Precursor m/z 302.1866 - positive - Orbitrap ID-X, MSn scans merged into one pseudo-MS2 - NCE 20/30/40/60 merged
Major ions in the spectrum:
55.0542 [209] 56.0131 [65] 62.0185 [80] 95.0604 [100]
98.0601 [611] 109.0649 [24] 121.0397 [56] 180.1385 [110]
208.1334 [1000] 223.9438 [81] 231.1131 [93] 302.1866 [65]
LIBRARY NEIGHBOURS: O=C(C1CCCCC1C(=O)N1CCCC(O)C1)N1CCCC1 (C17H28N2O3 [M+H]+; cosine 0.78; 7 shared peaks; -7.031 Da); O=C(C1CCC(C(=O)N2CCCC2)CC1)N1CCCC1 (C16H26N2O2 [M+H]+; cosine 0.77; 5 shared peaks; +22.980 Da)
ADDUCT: [M+H]+
FORMULA: C17H23N3O2
FRAGMENTS: 231.1131 C13H15N2O2+; 208.1334 C12H18NO2+; 180.1385 C11H18NO+; 121.0397 C6H5N2O+; 98.0601 C5H8NO+; 95.0604 C5H7N2+; 56.0131 C2H2NO+; 55.0542 C4H7+
GROUPS: amide; pyridine; pyrrolidine
SMILES: C1CCC(C(=O)Nc2ccncc2)C(C(=O)N2CCCC2)C1
